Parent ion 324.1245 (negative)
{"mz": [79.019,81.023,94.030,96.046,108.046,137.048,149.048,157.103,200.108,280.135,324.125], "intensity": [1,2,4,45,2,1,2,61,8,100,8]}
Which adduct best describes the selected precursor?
[M-H]-
Identify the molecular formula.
C19H19NO4
Identify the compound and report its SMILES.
O=C(O)c1ccc(CNC(=O)C2CC23CCCc2ccccc23)o1
Instrument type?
Bruker timsTOF Pro 2
Collision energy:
stepped 20/40/60 eV
CCS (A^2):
180.8
